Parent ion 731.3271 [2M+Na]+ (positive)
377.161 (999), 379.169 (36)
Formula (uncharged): C19H22N4O3. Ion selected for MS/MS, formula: C38H44N8NaO6+. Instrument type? Bruker timsTOF Pro 2. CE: stepped 20/40/60 eV. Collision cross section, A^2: 256.9.
